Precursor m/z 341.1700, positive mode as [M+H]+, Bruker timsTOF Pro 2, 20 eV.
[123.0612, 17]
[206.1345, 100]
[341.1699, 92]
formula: C17H25FN2O2S
smiles: Cc1cc(CN2CCC(N3CCS(=O)(=O)CC3)CC2)ccc1F
